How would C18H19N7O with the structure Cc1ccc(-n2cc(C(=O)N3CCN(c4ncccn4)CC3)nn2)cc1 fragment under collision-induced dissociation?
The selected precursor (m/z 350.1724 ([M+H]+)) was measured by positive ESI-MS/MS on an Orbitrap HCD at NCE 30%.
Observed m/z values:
#m/z (Th);height
96.0552;2
122.0708;16
148.0864;4
149.0818;5
158.0596;30
158.0959;52
160.0752;100
163.0975;24
165.0767;5
165.1131;6
191.0923;3
